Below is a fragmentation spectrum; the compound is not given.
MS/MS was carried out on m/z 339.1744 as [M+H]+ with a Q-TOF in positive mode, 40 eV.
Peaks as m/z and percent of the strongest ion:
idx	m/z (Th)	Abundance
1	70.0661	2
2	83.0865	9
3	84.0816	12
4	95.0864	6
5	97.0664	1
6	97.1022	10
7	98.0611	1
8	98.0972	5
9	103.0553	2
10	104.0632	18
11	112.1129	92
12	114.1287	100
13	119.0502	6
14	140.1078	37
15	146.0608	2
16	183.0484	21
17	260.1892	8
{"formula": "C17H26N2O3S", "smiles": "CC1CCCN(C(=O)NCc2cccc(CS(C)(=O)=O)c2)CC1"}
